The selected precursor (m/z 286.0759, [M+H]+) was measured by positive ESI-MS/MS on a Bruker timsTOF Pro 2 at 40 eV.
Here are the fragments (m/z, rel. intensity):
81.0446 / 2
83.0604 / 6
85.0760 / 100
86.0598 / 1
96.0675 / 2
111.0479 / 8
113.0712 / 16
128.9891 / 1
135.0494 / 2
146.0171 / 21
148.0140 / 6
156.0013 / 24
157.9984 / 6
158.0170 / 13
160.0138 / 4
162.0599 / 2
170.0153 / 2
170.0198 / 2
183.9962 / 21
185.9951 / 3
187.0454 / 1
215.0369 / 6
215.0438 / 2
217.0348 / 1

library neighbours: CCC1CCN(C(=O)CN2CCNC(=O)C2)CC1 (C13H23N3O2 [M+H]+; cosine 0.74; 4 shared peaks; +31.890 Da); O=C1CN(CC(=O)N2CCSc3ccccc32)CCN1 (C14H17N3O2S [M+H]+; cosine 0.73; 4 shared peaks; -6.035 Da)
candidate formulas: C12H13ClFN3O2 (+2.1 ppm), C8H6F3N9 (-4.2 ppm), C10H9F6N3 (-5.1 ppm), C12H15NO5S (+5.4 ppm), C10H17F2NO2S2 (+6.1 ppm); 34 CHNOPSFCl formulas within 10 ppm
formula: C12H13ClFN3O2
groups: amide; lactam; secondary amine; benzene ring; piperazine; aryl fluoride; aryl chloride
smiles: CN1CC(C(=O)Nc2ccc(F)c(Cl)c2)NCC1=O
